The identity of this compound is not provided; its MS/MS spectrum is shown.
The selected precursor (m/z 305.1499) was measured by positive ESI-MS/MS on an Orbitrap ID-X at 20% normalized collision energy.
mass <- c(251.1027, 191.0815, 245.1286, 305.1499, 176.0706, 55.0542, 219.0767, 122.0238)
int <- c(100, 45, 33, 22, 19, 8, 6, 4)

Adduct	[M+H]+
Formula	C16H20N2O4
Smiles	COC(=O)C1CCCN1C(=O)c1ccnc(OCC2CC2)c1
